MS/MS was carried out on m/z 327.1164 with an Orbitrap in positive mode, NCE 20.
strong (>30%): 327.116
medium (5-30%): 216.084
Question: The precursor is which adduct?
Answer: [M+H]+
Question: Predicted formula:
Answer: C18H18N2O2S
Question: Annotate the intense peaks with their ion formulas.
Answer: 216.084 C13H14NS+
Question: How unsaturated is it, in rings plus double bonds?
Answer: 11
Question: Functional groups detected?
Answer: amide, benzene ring, furan, thiazole
Question: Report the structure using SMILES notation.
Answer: Cc1cccc(-c2nc(C)c(CCNC(=O)c3ccco3)s2)c1
